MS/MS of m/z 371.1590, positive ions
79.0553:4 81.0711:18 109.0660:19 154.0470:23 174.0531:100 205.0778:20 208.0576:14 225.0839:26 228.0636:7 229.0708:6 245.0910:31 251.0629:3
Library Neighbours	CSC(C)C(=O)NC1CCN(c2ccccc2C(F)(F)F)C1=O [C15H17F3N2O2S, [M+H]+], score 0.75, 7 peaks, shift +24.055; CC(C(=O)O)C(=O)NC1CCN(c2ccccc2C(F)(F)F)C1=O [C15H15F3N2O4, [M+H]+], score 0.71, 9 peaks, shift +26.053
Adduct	[M+H]+
Candidate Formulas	C20H25ClF2O2 (+1.6 ppm), C18H21F3N2O3 (+3.5 ppm), C26H20F2 (-4.3 ppm), C19H27ClO5 (-8.0 ppm); 86 CHNOPSFCl formulas within 10 ppm
Formula	C18H21F3N2O3
Groups	amide; lactam; alcohol; benzene ring; trifluoromethyl
Smiles	O=C(CC1(O)CCCC1)NC1CCN(c2ccccc2C(F)(F)F)C1=O
Name	2-(1-hydroxycyclopentyl)-N-{2-oxo-1-[2-(trifluoromethyl)phenyl]pyrrolidin-3-yl}acetamide
Instrument	Bruker timsTOF Pro 2
Collision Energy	40 eV
Ccs	181.2
